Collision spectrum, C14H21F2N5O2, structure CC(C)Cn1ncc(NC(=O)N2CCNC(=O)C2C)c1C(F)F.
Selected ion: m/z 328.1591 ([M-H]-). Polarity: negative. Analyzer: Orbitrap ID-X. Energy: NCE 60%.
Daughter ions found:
41.9981 | 100;
111.0560 | 9;
133.0275 | 15
